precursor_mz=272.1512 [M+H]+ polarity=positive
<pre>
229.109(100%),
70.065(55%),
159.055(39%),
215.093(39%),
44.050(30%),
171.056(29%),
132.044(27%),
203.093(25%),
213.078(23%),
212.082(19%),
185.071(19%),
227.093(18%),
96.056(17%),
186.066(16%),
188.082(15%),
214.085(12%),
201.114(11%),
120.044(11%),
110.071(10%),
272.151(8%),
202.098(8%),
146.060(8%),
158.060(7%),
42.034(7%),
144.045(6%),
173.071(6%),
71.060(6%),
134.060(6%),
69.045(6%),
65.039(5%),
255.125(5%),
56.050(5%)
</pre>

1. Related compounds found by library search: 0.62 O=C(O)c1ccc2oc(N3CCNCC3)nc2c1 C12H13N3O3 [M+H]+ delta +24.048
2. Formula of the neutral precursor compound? C14H17N5O
3. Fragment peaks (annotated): 229.109 C12H13N4O+; 215.093 C11H11N4O+; 171.056 C10H7N2O+; 70.065 C4H8N+; 44.050 C2H6N+
4. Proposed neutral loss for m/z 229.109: C2H5N
5. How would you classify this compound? Diazines / Pyridazines and derivatives
6. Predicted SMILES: Nc1nnc(-c2ccccc2O)cc1N1CCNCC1
7. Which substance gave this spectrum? SMARCA-BD ligand 1 for Protac
8. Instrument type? Orbitrap ID-X
9. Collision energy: 60% (normalized)
